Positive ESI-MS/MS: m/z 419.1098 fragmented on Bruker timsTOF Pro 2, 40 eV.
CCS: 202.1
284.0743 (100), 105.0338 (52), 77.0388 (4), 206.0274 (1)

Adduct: [M+H]+
Formula: C20H22N2O4S2
Fragments: 284.0743 C16H14NO2S+, 105.0338 C7H5O+, 77.0388 C6H5+
Diagnostic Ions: 105.0338 = benzoyl; 77.0388 = phenyl
Smiles: O=C(Nc1sc2c(c1C(=O)NC1CCS(=O)(=O)C1)CCCC2)c1ccccc1
Name: 2-benzamido-N-(1,1-dioxo-1lambda6-thiolan-3-yl)-4,5,6,7-tetrahydro-1-benzothiophene-3-carboxamide
